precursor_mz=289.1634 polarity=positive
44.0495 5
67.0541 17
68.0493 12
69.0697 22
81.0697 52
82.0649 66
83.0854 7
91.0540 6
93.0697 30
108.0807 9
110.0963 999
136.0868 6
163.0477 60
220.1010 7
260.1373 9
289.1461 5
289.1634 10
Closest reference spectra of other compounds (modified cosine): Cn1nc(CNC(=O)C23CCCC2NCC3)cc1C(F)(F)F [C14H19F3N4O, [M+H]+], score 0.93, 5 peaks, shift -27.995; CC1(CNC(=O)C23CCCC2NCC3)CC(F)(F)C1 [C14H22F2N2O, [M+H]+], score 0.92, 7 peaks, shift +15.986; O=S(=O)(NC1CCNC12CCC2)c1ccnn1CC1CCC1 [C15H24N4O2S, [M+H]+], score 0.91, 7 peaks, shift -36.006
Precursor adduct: [M+H]+
Formula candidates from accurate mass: C13H19F3N4 (-0.2 ppm), C14H24O6 (-4.0 ppm), C10H20F4N4O (-4.2 ppm), C12H23F3O4 (+4.4 ppm), C18H24OS (+4.6 ppm); 8 CHNOPSFCl formulas within 5 ppm
What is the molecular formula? C13H19F3N4
Major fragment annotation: 163.0477 C6H6F3N2+; 110.0963 C7H12N+; 82.0649 C5H8N+
Molecular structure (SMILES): Cn1nc(C(F)(F)F)cc1CNC1CCNC12CCC2
Instrument: Orbitrap ID-X
Collision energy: NCE 30%
